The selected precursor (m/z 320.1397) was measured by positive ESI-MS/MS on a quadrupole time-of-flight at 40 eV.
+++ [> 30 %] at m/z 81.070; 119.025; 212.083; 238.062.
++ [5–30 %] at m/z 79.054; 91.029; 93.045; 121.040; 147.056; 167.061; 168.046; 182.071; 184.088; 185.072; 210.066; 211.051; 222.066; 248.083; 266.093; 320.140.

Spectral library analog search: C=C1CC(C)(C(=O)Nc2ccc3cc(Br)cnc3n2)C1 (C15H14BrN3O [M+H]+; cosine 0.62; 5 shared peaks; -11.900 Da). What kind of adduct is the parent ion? [M+H]+. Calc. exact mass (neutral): 319.1321. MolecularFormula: C19H17N3O2. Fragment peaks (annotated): 238.062 C13H8N3O2+; 119.025 C6H3N2O+; 81.070 C6H9+. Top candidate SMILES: N#Cc1ccccc1Oc1ccc(NC(=O)C2CC=CCC2)cn1.
